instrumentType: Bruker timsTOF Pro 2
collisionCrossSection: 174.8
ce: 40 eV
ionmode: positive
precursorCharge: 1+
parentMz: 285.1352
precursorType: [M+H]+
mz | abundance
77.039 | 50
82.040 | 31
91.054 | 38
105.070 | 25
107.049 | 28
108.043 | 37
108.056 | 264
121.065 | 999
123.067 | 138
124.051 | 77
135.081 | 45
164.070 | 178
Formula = C15H16N4O2
Smiles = COc1ccc(CCc2nc(-c3cnn(C)c3)no2)cc1
